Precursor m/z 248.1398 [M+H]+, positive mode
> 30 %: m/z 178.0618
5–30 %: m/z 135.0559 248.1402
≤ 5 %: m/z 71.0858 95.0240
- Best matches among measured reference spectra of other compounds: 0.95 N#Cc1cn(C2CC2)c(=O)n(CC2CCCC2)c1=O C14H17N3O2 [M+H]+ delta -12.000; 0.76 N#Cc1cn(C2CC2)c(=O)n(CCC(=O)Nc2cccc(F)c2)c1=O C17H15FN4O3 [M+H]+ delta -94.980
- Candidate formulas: C13H17N3O2 (+1.8 ppm), C11H22NO3P (-4.9 ppm), C8H17F4N3O (+7.1 ppm); 6 CHNOPSFCl formulas within 10 ppm
- Neutral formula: C13H17N3O2
- Main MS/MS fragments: 178.0618 C8H8N3O2+; 135.0559 C7H7N2O+
- Propose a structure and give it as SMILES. CC(C)CCn1c(=O)c(C#N)cn(C2CC2)c1=O
- Can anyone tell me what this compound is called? 1-cyclopropyl-3-(3-methylbutyl)-2,4-dioxo-1,2,3,4-tetrahydropyrimidine-5-carbonitrile
- Instrument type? Bruker timsTOF Pro 2
- Collision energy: 20 eV
- CCS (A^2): 160.3
